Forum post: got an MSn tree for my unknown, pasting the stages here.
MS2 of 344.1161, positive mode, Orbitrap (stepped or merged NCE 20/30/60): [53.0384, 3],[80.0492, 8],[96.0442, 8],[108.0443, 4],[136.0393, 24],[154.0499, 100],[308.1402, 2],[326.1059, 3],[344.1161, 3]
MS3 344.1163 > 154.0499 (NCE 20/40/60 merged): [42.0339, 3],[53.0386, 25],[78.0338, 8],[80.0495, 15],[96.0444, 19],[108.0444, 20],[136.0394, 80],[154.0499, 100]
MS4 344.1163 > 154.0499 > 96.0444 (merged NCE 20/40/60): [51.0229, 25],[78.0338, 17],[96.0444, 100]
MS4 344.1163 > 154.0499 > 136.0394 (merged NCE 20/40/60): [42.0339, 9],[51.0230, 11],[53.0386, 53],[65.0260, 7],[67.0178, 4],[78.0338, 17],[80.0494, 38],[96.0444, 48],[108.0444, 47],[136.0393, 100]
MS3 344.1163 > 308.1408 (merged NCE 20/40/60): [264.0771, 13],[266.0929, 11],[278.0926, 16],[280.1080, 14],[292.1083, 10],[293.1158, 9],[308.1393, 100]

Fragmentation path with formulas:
C18H19ClN3O2+ -(ClH)-> C18H18N3O2+
Q: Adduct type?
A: [M+H]+
Q: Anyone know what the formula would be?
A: C18H18ClN3O2
Q: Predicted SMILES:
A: Cn1cccc(C(=O)N2CCN(C3CC3)c3ccc(Cl)cc32)c1=O
